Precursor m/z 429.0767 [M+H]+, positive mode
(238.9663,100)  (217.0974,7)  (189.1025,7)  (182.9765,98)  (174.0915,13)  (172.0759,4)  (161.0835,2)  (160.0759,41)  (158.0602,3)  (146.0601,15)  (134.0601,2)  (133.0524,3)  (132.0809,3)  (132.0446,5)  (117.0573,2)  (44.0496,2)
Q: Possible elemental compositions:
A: C22H18Cl2N2O3 (-0.1 ppm), C17H15ClF2N4O5 (-1.1 ppm), C11H20Cl2F2N4O7 (+4.0 ppm); 150 CHNOPSFCl formulas within 5 ppm
Q: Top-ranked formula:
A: C22H18Cl2N2O3
Q: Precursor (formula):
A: C22H19Cl2N2O3+
Q: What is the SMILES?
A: O=C(c1ccc(-c2c(Cl)cccc2Cl)o1)N1CC2CC(C1)c1cccc(=O)n1C2
Q: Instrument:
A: Orbitrap ID-X
Q: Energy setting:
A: NCE 60
